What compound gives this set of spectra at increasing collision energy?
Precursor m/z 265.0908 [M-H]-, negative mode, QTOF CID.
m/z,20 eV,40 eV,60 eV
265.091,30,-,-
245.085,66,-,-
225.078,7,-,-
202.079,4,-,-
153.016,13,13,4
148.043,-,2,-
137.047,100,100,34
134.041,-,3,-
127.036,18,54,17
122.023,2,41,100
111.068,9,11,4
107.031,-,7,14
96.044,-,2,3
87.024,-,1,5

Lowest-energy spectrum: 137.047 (C5H5N4O-) on top. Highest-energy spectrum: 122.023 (C4H2N4O-) on top.
Question: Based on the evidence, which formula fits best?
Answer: C12H12F2N4O
Question: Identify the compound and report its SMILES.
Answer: CCc1n[nH]c(NC(=O)Cc2cccc(F)c2F)n1
